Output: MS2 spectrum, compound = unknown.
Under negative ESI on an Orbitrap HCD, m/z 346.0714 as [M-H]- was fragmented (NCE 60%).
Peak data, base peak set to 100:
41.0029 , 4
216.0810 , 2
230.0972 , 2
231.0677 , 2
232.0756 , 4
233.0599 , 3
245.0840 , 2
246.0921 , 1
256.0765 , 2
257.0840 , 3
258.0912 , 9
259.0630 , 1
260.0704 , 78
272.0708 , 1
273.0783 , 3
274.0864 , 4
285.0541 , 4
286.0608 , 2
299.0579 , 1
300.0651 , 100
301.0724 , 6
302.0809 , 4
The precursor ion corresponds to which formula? C20H12NO5-
Annotate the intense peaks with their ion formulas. 302.0809 C19H12NO3-; 301.0724 C19H11NO3-; 300.0651 C19H10NO3-; 285.0541 C19H9O3-; 274.0864 C18H12NO2-; 273.0783 C18H11NO2-; 258.0912 C18H12NO-; 41.0029 C2HO-
The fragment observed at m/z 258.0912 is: C18H12NO-
Identify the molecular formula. C20H13NO5
Tentative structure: Nc1ccc2c(c1)C(=O)OC21c2ccc(O)cc2Oc2cc(O)ccc21
What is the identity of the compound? 5-Aminofluorescein
